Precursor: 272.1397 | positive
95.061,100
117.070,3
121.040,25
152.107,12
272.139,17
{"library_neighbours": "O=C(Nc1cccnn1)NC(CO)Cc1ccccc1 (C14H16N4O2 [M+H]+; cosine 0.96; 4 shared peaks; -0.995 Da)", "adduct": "[M+H]+", "candidate_formulas": "C8H17N9S (-1.3 ppm), C15H17N3O2 (+1.3 ppm), C9H23Cl2N5 (-2.3 ppm), C13H22NO3P (-4.8 ppm), C11H23ClFNO3 (-9.7 ppm); 19 CHNOPSFCl formulas within 10 ppm", "formula": "C15H17N3O2", "precursor_ion": "C15H18N3O2+", "smiles": "O=C(Nc1ccncc1)NC(CO)Cc1ccccc1", "instrument": "Bruker timsTOF Pro 2", "collision_energy": "20 eV", "ccs": "167.4"}
